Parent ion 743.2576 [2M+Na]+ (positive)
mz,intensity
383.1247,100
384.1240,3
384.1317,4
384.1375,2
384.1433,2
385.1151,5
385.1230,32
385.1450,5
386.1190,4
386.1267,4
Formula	C18H21ClN4O2
Precursor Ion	C36H42Cl2N8NaO4+
Instrument	Bruker timsTOF Pro 2
Collision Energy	20 eV
Ccs	262.9
